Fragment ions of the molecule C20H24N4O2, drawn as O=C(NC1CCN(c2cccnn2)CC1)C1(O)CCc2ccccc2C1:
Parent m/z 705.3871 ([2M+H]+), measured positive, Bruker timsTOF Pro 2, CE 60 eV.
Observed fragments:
353.197 999
205.109 751
162.103 333
179.130 124
108.056 120
335.187 115
157.064 92
189.116 34
CCS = 262.5
